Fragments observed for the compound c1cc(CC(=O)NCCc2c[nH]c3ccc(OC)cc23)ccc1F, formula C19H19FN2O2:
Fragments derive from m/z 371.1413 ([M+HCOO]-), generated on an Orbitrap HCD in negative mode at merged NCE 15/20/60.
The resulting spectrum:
m/z | 41.998 | 44.998 | 144.045 | 145.052 | 157.052 | 174.079 | 325.136
Relative intensity | 0.13 | 0.18 | 0.14 | 0.05 | 0.04 | 0.04 | 1.00
label | CNO- | - | C9H6NO- | C9H7NO- | C10H7NO- | C10H10N2O- | -
